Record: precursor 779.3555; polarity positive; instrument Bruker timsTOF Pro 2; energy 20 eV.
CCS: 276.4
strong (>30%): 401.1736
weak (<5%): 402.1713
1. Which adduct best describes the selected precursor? [2M+Na]+
2. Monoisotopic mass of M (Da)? 378.1838
3. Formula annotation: C17H26N6O2S
4. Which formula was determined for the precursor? C34H52N12NaO4S2+
